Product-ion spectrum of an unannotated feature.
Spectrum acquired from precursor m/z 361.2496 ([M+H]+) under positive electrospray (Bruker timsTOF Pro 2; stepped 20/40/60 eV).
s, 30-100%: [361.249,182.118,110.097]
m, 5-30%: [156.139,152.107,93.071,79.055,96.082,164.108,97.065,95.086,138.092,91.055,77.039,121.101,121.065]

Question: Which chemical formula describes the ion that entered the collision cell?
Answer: C21H33N2O3+
Question: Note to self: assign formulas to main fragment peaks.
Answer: 182.118 C10H16NO2+, 164.108 C10H14NO+, 156.139 C9H18NO+, 152.107 C9H14NO+, 110.097 C7H12N+, 96.082 C6H10N+, 93.071 C7H9+, 79.055 C6H7+
Question: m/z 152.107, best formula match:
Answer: C9H14NO+
Question: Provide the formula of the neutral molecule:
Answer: C21H32N2O3
Question: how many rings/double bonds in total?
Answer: 7
Question: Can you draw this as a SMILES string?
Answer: CCCOc1cccc(CCNC(=O)N2CCCC3(CCOCC3)C2)c1
Question: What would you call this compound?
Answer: N-[2-(3-propoxyphenyl)ethyl]-9-oxa-2-azaspiro[5.5]undecane-2-carboxamide
